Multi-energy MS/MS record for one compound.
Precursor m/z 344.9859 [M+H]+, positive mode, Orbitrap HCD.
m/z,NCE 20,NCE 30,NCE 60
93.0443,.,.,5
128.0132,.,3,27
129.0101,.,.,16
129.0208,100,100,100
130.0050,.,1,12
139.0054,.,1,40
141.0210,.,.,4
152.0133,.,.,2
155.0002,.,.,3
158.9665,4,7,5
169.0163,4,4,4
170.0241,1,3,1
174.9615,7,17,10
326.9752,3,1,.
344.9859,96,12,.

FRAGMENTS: 174.9615 C6H4ClO2S+, 139.0054 C6H4ClN2+, 129.0208 C5H6ClN2+
FORMULA: C13H10Cl2N2O3S
SMILES: O=C(CS(=O)(=O)c1ccc(Cl)cc1)Nc1ccc(Cl)cn1
